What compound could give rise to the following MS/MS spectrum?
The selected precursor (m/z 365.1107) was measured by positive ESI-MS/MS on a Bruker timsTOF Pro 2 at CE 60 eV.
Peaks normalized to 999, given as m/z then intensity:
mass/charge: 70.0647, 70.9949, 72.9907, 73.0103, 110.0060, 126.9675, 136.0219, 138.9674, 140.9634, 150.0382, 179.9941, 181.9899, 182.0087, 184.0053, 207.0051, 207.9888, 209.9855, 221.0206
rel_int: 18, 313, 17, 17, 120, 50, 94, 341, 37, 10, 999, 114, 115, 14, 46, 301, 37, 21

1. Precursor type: [M+H]+
2. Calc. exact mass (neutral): 364.1028
3. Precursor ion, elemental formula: C16H21N4O2S2+
4. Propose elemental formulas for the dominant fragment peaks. 207.9888 C9H6NOS2+, 179.9941 C8H6NS2+, 110.0060 C5H4NS+
5. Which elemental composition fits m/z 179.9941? C8H6NS2+
6. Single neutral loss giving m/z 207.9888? C7H15N3O
7. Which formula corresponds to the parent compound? C16H20N4O2S2
8. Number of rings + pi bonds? 9
9. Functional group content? amide; urea; pyrrolidine; thiophene; thiazole
10. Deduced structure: CCNC(=O)N1CCC(NC(=O)c2sc(-c3ccsc3)nc2C)C1
